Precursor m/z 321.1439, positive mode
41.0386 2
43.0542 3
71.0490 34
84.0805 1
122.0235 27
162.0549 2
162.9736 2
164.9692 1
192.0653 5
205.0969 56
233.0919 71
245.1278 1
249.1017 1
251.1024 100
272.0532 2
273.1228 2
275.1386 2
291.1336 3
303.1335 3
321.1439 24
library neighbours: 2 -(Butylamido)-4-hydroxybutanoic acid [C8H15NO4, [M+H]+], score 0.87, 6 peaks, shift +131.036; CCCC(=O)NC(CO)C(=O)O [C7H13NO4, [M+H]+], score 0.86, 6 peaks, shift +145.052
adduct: [M+H]+
candidate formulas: C10H21N6O4P (+1.4 ppm), C9H23ClF2N6S (+1.5 ppm), C16H20N2O5 (-1.9 ppm), C12H16F4N6 (-2.0 ppm), C11H20F4N2O4 (+2.2 ppm); 23 CHNOPSFCl formulas within 5 ppm
formula: C16H20N2O5
fragments: 251.1024 C12H15N2O4+; 233.0919 C12H13N2O3+; 205.0969 C11H13N2O2+
smiles: c1cc(C(=O)N2CCCC(C(=O)O)C2)cc(OC2CCOC2)n1
instrument: Orbitrap ID-X
collision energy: NCE 30%
